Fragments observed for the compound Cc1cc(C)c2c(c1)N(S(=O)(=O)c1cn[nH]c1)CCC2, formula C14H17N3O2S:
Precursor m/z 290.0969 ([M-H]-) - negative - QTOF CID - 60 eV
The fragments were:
strong (>30%): 66.022 [C3H2N2-] 82.017
medium (5-30%): 129.984 [C3H2N2O2S-]
